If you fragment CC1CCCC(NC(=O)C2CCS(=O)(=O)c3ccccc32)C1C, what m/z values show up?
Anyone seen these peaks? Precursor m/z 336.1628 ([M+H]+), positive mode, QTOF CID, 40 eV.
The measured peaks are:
69.071 -> 3 "C5H9+"
91.055 -> 3 "C7H7+"
111.118 -> 2 "C8H15+"
115.055 -> 4 "C9H7+"
116.063 -> 30 "C9H8+"
117.070 -> 26 "C9H9+"
134.019 -> 3 "C8H6S+"
135.027 -> 26 "C8H7S+"
151.022 -> 18 "C8H7OS+"
163.022 -> 7 "C9H7OS+"
181.032 -> 100 "C9H9O2S+"
209.027 -> 4 "C10H9O3S+"
226.054 -> 2 "C10H12NO3S+"
Ion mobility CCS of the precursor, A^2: 179.9
